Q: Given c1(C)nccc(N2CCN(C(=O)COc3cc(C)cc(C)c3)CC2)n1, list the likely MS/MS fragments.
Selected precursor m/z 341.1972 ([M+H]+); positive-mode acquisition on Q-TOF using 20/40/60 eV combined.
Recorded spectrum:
major [> 30 %]: [122.072 [C6H8N3+] / 177.114 [C9H13N4+] / 341.198 [C19H25N4O2+]]
moderate [5–30 %]: [110.072 [C5H8N3+] / 134.072 [C7H8N3+] / 135.080 [C9H11O+] / 136.087 [C7H10N3+]]
minor [≤ 5 %]: [81.045 [C4H5N2+] / 94.053 [C5H6N2+] / 95.061 [C5H7N2+] / 109.076 [C6H9N2+] / 179.129 [C9H15N4+] / 219.125 [C11H15N4O+]]
Collision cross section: 179.0
